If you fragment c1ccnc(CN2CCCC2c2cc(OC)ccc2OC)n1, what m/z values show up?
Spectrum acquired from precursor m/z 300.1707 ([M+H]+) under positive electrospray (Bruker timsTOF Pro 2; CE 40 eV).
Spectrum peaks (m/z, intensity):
91.0547 29 C7H7+
94.0532 16 C5H6N2+
121.0652 100 C8H9O+
129.0704 15 C10H9+
135.0809 21 C9H11O+
137.0602 47 C8H9O2+
145.0654 30 C10H9O+
148.0876 37 C8H10N3+
149.0600 29 C9H9O2+
150.0678 29
151.0758 16 C9H11O2+
159.0812 28 C11H11O+
160.0887 79 C9H10N3+
161.0602 61 C10H9O2+
176.0837 80
191.1072 80 C12H15O2+
